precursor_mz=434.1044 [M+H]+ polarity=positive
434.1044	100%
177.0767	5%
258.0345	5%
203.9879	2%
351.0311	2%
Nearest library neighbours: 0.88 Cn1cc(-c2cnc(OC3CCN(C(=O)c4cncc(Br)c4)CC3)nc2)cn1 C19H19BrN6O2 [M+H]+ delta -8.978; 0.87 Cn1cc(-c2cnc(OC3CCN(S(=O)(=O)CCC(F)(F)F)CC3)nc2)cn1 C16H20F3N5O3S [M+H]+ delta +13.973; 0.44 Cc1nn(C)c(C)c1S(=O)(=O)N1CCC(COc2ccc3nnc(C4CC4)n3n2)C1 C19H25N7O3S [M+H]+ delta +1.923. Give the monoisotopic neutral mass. 433.0975. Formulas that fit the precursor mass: C19H20ClN5O3S (-1.0 ppm), C16H14F2N9O2P (-1.1 ppm), C12H14ClF6N9 (+1.5 ppm), C22H21F2NO2S2 (-2.4 ppm), C18H17F2N7S2 (+3.8 ppm); 128 CHNOPSFCl formulas within 5 ppm. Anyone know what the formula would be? C19H20ClN5O3S. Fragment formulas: 258.0345 C11H13ClNO2S+, 177.0767 C8H9N4O+. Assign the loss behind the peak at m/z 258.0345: C8H8N4O. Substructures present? sulfonamide, benzene ring, pyrrolidine, aryl chloride. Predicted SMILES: O=S(=O)(c1ccccc1Cl)N1CCC(COc2ccc3nnc(C4CC4)n3n2)C1. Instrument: Orbitrap ID-X. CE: NCE 20.
